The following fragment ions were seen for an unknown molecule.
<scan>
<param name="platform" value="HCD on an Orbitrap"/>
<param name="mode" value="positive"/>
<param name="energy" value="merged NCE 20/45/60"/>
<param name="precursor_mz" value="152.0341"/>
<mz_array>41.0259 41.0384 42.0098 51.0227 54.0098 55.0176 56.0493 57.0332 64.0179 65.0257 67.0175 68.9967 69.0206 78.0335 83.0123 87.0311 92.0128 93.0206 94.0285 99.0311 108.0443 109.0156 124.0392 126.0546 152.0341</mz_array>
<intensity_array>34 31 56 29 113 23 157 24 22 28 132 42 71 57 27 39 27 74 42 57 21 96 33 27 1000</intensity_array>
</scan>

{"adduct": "[M+H-H2O]+", "formula": "C7H7NO4", "rdbe": "5", "smiles": "COc1cc[nH]c(=O)c1C(=O)O"}
